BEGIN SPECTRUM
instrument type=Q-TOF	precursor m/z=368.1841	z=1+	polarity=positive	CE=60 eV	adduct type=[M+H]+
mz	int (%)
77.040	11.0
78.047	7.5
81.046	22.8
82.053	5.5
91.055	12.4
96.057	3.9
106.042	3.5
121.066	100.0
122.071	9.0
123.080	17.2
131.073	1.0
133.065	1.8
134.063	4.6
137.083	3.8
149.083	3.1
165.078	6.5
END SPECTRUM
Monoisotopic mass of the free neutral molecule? 367.1757
Best-matching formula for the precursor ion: C18H22N7O2+
Loss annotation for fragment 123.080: C10H11N7O
Which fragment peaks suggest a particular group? 121.066 = methoxybenzyl; 91.055 = benzyl/tropylium; 77.040 = phenyl
What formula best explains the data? C18H21N7O2
Groups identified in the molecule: amide, methoxy, aniline nitrogen, benzene ring, pyrimidine
Give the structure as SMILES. COc1ccc(Cn2nnc(C(=O)NCc3cnc(C)nc3N)c2C)cc1
